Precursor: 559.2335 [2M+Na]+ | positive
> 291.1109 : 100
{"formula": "C16H16N2O2", "precursor_ion": "C32H32N4NaO4+", "fragments": "291.1109 C16H16N2NaO2+", "instrument": "Bruker timsTOF Pro 2", "collision_energy": "20/40/60 eV combined", "ccs": "240.2"}
